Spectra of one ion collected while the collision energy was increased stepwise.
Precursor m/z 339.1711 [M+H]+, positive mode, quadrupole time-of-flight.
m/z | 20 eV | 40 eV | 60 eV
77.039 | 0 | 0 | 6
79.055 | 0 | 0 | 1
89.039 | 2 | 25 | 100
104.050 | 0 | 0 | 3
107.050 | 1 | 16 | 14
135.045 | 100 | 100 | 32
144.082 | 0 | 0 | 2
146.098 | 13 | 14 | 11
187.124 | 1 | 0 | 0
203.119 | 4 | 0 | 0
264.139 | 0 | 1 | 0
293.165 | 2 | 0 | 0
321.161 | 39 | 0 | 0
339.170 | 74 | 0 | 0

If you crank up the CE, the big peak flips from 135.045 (C8H7O2+) to 89.039 (C7H5+).
1. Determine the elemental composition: C20H22N2O3
2. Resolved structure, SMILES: c1ccccc1N1CCCC(N(C)C(=O)c2cccc(CO)c2)C1=O
